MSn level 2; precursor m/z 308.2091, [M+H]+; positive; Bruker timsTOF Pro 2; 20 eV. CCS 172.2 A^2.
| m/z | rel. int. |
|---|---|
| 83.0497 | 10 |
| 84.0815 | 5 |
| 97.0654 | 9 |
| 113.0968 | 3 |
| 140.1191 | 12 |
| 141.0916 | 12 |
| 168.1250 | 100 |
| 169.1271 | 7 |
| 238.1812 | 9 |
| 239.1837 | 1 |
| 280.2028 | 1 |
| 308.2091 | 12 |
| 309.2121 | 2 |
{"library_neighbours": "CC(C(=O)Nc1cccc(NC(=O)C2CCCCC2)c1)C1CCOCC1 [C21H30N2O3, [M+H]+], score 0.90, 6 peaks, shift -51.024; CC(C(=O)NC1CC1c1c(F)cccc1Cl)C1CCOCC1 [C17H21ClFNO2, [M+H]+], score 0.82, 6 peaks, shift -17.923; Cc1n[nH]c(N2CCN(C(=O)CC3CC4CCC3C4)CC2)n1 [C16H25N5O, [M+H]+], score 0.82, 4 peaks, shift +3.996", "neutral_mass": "307.2008", "formula": "C15H25N5O2", "fragments": "238.1812 C14H24NO2+; 168.1250 C7H14N5+; 141.0916 C8H13O2+; 97.0654 C6H9O+; 84.0815 C5H10N+; 83.0497 C5H7O+", "groups": "amide, piperidine", "smiles": "CC(C(=O)N1CCCCC1Cc1nn[nH]n1)C1CCOCC1"}
